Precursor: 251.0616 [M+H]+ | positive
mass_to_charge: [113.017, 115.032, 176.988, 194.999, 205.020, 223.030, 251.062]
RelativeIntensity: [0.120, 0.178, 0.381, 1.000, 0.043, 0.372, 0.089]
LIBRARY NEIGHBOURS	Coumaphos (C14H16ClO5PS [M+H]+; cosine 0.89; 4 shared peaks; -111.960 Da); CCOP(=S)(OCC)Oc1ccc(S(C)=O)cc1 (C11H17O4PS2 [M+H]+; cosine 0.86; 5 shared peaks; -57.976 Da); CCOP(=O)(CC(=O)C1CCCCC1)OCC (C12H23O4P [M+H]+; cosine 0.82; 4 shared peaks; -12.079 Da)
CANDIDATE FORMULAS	C9H15ClN2O2S (+0.2 ppm), C8H15N2O3PS (+0.9 ppm), C12H8F2N2O2 (-4.2 ppm), C6H13ClF2N2O4 (+4.5 ppm); 11 CHNOPSFCl formulas within 5 ppm
FORMULA	C8H15N2O3PS
FRAGMENTS	223.030 C6H12N2O3PS+; 205.020 C6H10N2O2PS+; 194.999 C4H8N2O3PS+; 176.988 C4H6N2O2PS+; 115.032 C4H7N2S+; 113.017 C4H5N2S+
SMILES	CCOP(=O)(Cc1csc(N)n1)OCC
INSTRUMENT	Orbitrap ID-X
COLLISION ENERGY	30% (normalized)
